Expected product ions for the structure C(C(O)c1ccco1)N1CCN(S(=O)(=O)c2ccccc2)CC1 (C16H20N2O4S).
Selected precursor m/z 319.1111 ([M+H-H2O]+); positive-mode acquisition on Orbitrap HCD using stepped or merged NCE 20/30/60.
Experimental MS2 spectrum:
(178.110,100) [C10H14N2O+]
(319.111,55) [C16H19N2O3S+]
(136.075,54) [C8H10NO+]
(180.984,14)
(162.973,13)
(55.018,12) [C3H3O+]
(97.076,7) [C5H9N2+]
(106.065,5) [C7H8N+]
(95.049,5) [C6H7O+]
(121.076,3) [C7H9N2+]
